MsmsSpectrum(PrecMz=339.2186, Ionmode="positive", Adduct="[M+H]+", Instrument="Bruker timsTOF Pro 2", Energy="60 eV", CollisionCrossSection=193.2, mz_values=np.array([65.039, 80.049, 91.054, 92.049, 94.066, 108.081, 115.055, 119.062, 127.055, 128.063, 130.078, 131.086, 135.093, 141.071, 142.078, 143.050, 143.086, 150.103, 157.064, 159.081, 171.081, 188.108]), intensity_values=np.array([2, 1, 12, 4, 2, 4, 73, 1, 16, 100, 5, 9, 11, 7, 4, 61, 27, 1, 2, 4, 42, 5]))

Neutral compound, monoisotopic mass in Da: 338.2107. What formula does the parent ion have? C20H27N4O+. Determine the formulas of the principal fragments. 171.081 C12H11O+, 143.086 C11H11+, 143.050 C10H7O+, 135.093 C8H11N2+, 128.063 C10H8+, 127.055 C10H7+, 115.055 C9H7+, 91.054 C7H7+. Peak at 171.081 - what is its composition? C12H11O+. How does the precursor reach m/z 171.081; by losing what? C8H16N4. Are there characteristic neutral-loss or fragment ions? 91.054 = benzyl/tropylium. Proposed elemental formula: C20H26N4O. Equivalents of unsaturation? 10. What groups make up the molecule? amide; primary amine; aniline nitrogen; benzene ring; pyridine. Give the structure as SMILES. CN(C)c1ccnc(CNC(=O)c2ccc3c(c2)C(CN)CCC3)c1. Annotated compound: 8-(aminomethyl)-N-{[4-(dimethylamino)pyridin-2-yl]methyl}-5,6,7,8-tetrahydronaphthalene-2-carboxamide.
